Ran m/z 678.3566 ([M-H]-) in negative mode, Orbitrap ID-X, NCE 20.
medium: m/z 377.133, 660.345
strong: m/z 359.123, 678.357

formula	C30H49N9O9
fragments	660.345 C30H46N9O8-
neutral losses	H2O (water) to 660.345
class	Organic acids and derivatives > Carboxylic acids and derivatives > Amino acids, peptides, and analogues
groups	carboxylic acid, amide, phenol, primary amine, guanidine, benzene ring
smiles	CC(C)C(NC(=O)C(CC(=O)O)NC(=O)C(CCCCN)NC(=O)C(N)CCCN=C(N)N)C(=O)NC(Cc1ccc(O)cc1)C(=O)O
name	Thymopentin
